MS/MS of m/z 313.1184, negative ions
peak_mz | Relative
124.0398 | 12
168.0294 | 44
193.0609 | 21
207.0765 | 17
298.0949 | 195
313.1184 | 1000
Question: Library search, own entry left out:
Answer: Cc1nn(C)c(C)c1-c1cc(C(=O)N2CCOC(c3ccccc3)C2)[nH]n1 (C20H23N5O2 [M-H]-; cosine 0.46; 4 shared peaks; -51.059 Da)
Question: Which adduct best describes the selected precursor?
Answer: [M-H]-
Question: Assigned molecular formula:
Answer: C17H18N2O4
Question: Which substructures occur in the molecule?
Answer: amide, methoxy, benzene ring, pyridine, morpholine
Question: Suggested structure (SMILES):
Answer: COc1c[nH]c(C(=O)N2CCOC(c3ccccc3)C2)cc1=O
Question: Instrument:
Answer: Orbitrap ID-X
Question: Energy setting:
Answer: NCE 20
